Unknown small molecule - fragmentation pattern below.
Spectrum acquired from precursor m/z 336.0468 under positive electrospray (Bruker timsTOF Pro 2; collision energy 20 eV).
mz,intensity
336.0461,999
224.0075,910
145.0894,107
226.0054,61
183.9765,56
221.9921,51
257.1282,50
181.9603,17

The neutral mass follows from [M+H]+ as 336.0468 - 1.0073 = 335.0395 Da.
Elemental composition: C13H14BrN5O, +4.0 ppm, RDBE 9.
Major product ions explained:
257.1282 C13H15N5O+, loss of a bromine radical (Br)
224.0075 C10H11BrN+, loss of C3H4N4O
221.9921 C10H9BrN+, loss of C3H6N4O
183.9765 C7H7BrN+, loss of C6H8N4O
145.0894 C10H11N+, loss of C3H4BrN4O
Candidate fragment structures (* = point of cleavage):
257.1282 *c1ccccc1N1CCC(NC(=O)c2c[nH]nn2)C1
224.0075 *C1CCN(c2ccccc2Br)C1
221.9921 *C1CCN(c2ccccc2Br)C1
145.0894 *c1ccccc1N1CCC(*)C1
Best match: O=C(NC1CCN(c2ccccc2Br)C1)c1c[nH]nn1 [C13H14BrN5O]
